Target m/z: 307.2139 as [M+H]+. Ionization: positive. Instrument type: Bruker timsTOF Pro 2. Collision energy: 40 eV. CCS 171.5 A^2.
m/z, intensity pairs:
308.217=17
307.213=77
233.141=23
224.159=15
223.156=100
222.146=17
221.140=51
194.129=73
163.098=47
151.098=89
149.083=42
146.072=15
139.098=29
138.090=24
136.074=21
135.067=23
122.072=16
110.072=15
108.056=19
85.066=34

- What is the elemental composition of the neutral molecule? C16H26N4O2
- Propose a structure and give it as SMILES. CN(CC1CCCO1)c1nccnc1N(C)CC1CCCO1
